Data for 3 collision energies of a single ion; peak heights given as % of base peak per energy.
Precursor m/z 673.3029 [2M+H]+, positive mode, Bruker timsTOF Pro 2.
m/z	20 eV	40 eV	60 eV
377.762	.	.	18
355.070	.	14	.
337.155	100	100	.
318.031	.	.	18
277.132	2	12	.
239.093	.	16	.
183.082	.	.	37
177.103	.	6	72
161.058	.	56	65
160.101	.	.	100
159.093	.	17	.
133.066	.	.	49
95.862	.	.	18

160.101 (C10H12N2+) becomes the base peak at high energy, while 337.155 (C20H21N2O3+) holds that role at low energy.
Fragmentation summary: 337.155 C20H21N2O3+; 277.132 C18H17N2O+; 177.103 C10H13N2O+; 161.058 C10H9O2+; 160.101 C10H12N2+; 159.093 C10H11N2+; 133.066 C9H9O+
Formula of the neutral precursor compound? C20H20N2O3
Which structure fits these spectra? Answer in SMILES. c12ccccc1N(C(=O)c1ccccc1OC1CC1)CCC(=O)N2C
Name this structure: 5-(2-cyclopropoxybenzoyl)-1-methyl-2,3,4,5-tetrahydro-1H-1,5-benzodiazepin-2-one
